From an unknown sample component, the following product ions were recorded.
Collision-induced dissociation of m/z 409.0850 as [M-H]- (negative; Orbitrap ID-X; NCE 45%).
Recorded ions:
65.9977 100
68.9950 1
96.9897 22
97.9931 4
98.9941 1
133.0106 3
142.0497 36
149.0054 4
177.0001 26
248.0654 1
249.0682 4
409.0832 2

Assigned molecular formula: C21H18N2O5S. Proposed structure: COCCOC(=O)C1=C(N)Oc2c(c(=O)sc3ccccc23)C1c1cccnc1.
